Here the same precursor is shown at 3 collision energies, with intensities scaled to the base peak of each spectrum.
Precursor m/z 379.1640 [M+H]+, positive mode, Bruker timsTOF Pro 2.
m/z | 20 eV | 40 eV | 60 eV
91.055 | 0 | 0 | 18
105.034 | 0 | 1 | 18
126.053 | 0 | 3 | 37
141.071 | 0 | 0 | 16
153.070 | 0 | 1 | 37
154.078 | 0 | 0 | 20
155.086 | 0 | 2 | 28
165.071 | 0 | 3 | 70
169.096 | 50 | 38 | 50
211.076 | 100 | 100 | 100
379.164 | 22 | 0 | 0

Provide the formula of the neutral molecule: C20H21F3N2O2
Best-matching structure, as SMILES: O=C(c1cc(Cc2ccccc2)ccc1O)N1CCN(CC(F)(F)F)CC1
